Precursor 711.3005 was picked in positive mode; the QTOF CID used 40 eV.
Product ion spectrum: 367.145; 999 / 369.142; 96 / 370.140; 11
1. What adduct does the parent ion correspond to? [2M+Na]+
2. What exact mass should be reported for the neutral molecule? 344.1558
3. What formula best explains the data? C19H24N2O2S
